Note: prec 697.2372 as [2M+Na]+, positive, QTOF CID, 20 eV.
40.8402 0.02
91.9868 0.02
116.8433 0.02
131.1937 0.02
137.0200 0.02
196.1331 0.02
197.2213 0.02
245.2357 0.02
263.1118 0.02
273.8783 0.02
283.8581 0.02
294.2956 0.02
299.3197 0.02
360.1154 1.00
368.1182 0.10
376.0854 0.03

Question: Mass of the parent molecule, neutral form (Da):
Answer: 337.1238
Question: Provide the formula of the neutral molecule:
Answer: C16H17F2N3O3
Question: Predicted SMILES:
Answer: CC(CO)N(C)C(=O)Nc1ccnc(Oc2ccc(F)cc2F)c1
